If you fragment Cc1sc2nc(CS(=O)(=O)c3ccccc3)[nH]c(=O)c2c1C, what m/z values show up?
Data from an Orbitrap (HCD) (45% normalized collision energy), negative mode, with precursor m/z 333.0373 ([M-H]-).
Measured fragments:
strong (>30%): 192.0353 141.0007 269.0743 152.0167
medium (5-30%): 224.0251 116.0499 180.0115 333.0362 191.0275 65.9979 141.0450 193.0430
